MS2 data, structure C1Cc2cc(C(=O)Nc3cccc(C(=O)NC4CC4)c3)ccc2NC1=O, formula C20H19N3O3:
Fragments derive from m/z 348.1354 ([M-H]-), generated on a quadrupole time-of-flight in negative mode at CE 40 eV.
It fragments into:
82.030   4, 118.030   43, 128.050   3, 144.046   13, 145.053   6, 146.061   100, 173.036   4, 201.067   64, 263.084   20, 264.090   16, 265.097   8, 348.136   35
CCS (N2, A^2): 196.5
